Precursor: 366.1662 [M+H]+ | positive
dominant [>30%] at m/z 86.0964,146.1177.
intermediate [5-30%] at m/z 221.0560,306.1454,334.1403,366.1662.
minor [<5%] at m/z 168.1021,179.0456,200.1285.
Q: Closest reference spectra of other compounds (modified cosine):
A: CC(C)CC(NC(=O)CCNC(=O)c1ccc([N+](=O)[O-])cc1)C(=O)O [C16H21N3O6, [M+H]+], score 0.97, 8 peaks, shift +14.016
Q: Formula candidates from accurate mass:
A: C17H23N3O6 (+0.7 ppm), C15H25F2N3O3S (+1.2 ppm), C13H27F4N3S2 (+1.8 ppm), C19H28NO2PS (+3.0 ppm), C15H28FN3O2S2 (-4.9 ppm); 36 CHNOPSFCl formulas within 5 ppm
Q: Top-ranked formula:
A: C17H23N3O6
Q: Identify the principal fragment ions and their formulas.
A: 334.1403 C16H20N3O5+; 306.1454 C15H20N3O4+; 221.0560 C10H9N2O4+; 146.1177 C7H16NO2+; 86.0964 C5H12N+
Q: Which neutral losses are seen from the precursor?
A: CH4O (methanol) to 334.1403
Q: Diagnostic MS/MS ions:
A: 86.0964 = leucine/isoleucine immonium
Q: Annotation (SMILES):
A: COC(=O)C(CC(C)C)NC(=O)CCNC(=O)c1ccc([N+](=O)[O-])cc1
Q: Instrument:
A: Orbitrap ID-X
Q: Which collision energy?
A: 15% (normalized)
